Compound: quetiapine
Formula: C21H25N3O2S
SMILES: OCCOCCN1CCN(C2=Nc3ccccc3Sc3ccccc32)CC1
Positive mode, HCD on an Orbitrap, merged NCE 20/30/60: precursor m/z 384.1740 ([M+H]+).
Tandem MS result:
253.079;100
221.107;60
384.173;26
210.037;23
247.123;17
279.095;14
158.117;12
70.065;4
45.033;3
209.029;3
219.092;2
